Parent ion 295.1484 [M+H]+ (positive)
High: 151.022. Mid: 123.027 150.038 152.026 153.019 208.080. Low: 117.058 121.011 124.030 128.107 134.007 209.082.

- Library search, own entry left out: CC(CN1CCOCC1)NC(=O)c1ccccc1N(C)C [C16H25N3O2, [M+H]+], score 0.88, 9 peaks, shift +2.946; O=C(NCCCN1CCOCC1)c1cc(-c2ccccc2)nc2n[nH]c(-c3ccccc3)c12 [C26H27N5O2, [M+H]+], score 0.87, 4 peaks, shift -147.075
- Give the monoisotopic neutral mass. 294.1402
- Candidate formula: C15H22N2O2S
- Parent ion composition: C15H23N2O2S+
- Give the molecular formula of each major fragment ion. 208.080 C11H14NOS+; 151.022 C8H7OS+; 150.038 C8H8NS+; 128.107 C7H14NO+; 123.027 C7H7S+
- Key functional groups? amide, tertiary amine, thioether, benzene ring, morpholine
- Record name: 2-(methylsulfanyl)-N-[2-(morpholin-4-yl)propyl]benzamide
- Structure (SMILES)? CSc1ccccc1C(=O)NCC(C)N1CCOCC1
- MS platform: Bruker timsTOF Pro 2
- Collision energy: 40 eV
- CCS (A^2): 167.6
